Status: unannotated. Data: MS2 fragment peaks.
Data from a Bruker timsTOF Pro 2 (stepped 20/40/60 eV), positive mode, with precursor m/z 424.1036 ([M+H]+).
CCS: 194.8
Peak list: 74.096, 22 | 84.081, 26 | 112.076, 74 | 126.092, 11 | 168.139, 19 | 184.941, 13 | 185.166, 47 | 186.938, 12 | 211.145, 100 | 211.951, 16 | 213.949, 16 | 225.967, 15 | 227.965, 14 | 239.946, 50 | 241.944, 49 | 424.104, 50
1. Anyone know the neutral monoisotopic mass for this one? 423.0958
2. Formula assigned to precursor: C19H24BrFN3O2+
3. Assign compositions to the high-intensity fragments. 239.946 C9H4BrFNO+, 211.951 C8H4BrFN+, 211.145 C11H19N2O2+, 185.166 C10H21N2O+, 168.139 C10H18NO+, 112.076 C6H10NO+, 84.081 C5H10N+, 74.096 C4H12N+
4. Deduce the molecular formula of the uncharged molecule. C19H23BrFN3O2
5. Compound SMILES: CC(C)N(C)C(=O)C1CCN(C(=O)c2cc3c(F)cc(Br)cc3[nH]2)CC1
